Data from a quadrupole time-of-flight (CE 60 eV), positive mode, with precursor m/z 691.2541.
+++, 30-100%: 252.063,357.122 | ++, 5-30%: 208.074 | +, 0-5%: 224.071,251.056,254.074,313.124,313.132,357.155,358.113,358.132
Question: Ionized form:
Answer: [2M+Na]+
Question: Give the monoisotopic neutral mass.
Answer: 334.1317
Question: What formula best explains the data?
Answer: C20H18N2O3
Question: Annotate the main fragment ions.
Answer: 357.122 C20H18N2NaO3+; 252.063 C13H11NNaO3+; 208.074 C12H11NNaO+
Question: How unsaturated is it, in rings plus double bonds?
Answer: 13
Question: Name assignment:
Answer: 1-(pyridin-2-yl)ethyl 5-cyclopropyl-2-phenyl-1,3-oxazole-4-carboxylate
Question: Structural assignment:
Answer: c1(C(=O)OC(C)c2ccccn2)nc(-c2ccccc2)oc1C1CC1
